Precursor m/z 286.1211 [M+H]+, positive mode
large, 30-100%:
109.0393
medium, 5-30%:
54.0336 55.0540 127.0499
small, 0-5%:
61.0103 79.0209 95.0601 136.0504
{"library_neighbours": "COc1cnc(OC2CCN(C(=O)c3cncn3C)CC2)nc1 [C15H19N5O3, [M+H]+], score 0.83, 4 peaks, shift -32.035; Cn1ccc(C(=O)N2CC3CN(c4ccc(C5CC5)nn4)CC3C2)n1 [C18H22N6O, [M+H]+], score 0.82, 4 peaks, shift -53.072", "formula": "C12H19N3O3S", "groups": "amide; sulfone; pyrazole", "smiles": "CCCN(C(=O)c1ccnn1C)C1CCS(=O)(=O)C1", "name": "N-(1,1-dioxo-1lambda6-thiolan-3-yl)-1-methyl-N-propyl-1H-pyrazole-5-carboxamide", "instrument": "Orbitrap ID-X", "collision_energy": "NCE 60"}
